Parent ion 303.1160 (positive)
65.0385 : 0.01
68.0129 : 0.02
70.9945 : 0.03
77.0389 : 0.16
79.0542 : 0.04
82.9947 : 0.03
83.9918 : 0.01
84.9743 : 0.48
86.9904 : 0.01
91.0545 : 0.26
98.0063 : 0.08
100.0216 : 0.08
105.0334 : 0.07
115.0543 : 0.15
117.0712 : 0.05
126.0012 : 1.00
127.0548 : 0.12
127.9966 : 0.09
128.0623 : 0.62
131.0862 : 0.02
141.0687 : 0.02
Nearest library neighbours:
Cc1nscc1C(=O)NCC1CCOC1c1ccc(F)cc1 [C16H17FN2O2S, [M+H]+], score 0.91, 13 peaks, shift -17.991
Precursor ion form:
[M+H]+
Candidate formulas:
C16H18N2O2S (-0.6 ppm), C24H14 (-2.7 ppm), C10H21Cl2FN4O (+3.6 ppm), C14H23O3PS (-6.1 ppm); 48 CHNOPSFCl formulas within 10 ppm
Anyone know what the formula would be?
C16H18N2O2S
Structure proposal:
Cc1nscc1C(=O)NCC1CCOC1c1ccccc1
Instrument:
Bruker timsTOF Pro 2
CE:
60 eV
Collision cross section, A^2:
170.5
